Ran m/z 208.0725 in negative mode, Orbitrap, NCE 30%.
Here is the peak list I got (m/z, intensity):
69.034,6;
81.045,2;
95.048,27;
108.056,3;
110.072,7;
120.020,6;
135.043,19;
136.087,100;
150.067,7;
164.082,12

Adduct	[M-H]-
Neutral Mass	209.0800
Precursor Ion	C9H10N3O3-
Formula	C9H11N3O3
Rdbe	6
Smiles	Cc1cc2n(n1)CCC(=O)N2CC(=O)O
Name	2-{2-methyl-5-oxo-4H,5H,6H,7H-pyrazolo[1,5-a]pyrimidin-4-yl}acetic acid
